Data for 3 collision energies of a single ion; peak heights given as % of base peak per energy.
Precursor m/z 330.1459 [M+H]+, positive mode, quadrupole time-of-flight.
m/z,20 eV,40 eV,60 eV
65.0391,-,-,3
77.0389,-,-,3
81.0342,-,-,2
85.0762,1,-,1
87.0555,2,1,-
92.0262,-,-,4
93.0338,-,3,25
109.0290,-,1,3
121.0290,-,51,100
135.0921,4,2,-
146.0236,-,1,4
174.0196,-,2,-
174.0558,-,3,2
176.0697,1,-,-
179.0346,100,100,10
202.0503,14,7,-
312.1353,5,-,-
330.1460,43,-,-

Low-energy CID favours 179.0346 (C9H7O4+), whereas high-energy CID favours 121.0290 (C7H5O2+).
{"fragments": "202.0503 C11H8NO3+, 179.0346 C9H7O4+, 121.0290 C7H5O2+, 93.0338 C6H5O+", "formula": "C17H19N3O4", "smiles": "O=C(O)COc1ccc(C(=O)NC2CCCC2n2cccn2)cc1", "name": "rac-2-(4-{[(1R,2S)-2-(1H-pyrazol-1-yl)cyclopentyl]carbamoyl}phenoxy)acetic acid"}
